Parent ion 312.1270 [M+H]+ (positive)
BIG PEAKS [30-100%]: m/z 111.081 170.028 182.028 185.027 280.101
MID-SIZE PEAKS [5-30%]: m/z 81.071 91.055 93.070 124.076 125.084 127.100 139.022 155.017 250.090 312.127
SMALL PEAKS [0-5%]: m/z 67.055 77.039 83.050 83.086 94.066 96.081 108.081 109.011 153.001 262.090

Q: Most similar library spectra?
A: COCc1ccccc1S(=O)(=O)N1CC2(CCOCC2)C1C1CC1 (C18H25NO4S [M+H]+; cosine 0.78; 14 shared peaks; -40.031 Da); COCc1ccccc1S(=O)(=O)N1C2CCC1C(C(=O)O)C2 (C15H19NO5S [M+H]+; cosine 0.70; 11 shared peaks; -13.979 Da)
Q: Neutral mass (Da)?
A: 311.1191
Q: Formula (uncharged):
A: C15H21NO4S
Q: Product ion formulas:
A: 280.101 C14H18NO3S+; 185.027 C8H9O3S+; 182.028 C8H8NO2S+
Q: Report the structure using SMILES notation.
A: COCc1ccccc1S(=O)(=O)N1CC2(CCOCC2)C1
Q: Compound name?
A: 2-[2-(methoxymethyl)benzenesulfonyl]-7-oxa-2-azaspiro[3.5]nonane
Q: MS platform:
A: Bruker timsTOF Pro 2
Q: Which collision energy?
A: 20 eV
Q: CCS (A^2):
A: 165.5
